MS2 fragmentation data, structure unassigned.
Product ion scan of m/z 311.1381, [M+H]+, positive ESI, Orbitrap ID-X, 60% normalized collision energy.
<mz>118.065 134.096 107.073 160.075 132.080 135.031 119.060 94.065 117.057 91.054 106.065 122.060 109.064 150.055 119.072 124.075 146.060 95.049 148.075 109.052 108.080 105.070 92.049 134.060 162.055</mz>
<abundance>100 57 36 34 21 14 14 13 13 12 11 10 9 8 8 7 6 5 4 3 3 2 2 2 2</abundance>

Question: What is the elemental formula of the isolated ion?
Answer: C18H19N2O3+
Question: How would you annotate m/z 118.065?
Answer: C8H8N+
Question: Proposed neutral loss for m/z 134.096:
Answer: C9H7NO3
Question: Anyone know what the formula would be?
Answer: C18H18N2O3
Question: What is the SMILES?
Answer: COc1ccccc1N1C(=O)CC(Nc2ccc(C)cc2)C1=O
